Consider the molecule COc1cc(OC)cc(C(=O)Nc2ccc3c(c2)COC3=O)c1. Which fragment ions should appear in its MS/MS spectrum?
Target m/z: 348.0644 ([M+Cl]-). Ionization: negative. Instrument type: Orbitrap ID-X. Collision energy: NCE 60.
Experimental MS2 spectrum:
MAJOR: 95.0132	122.0367	297.0641
MODERATE: 123.0083	138.0316	174.0191	296.0563	312.0876
